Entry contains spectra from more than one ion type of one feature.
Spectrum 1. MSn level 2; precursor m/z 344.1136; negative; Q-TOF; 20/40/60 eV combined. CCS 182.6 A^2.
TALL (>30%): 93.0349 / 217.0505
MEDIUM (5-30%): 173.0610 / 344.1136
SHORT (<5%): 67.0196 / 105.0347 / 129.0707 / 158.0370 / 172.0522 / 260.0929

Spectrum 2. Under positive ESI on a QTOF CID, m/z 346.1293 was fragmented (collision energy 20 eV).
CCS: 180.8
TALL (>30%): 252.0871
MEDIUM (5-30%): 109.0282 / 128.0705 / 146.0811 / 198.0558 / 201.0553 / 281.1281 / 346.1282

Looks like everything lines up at 345.1209 from 344.1136 as [M-H]-; 345.1220 from 346.1293 as [M+H]+ neutral.
{"formula": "C18H19NO6", "fragments": "from the [M-H]- precursor, 260.0929 C14H14NO4-, 217.0505 C12H9O4-, 173.0610 C11H9O2-, 105.0347 C7H5O-, 93.0349 C6H5O-", "smiles": "O=C(O)CC1CN(C(=O)c2occc2COc2ccccc2)CCO1", "name": "2-{4-[3-(phenoxymethyl)furan-2-carbonyl]morpholin-2-yl}acetic acid"}
